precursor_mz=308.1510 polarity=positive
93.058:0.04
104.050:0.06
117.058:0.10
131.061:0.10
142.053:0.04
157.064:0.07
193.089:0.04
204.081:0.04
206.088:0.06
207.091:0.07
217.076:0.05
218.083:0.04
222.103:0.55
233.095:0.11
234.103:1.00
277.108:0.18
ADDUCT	[M+H]+
FORMULA	C17H17N5O
NEUTRAL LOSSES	CH5N (methylamine) to 277.108
SMILES	c1(CNC(=O)NC)cn(-c2ccccc2)nc1-c1ccncc1
INSTRUMENT	Bruker timsTOF Pro 2
COLLISION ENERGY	40 eV
CCS	178.3
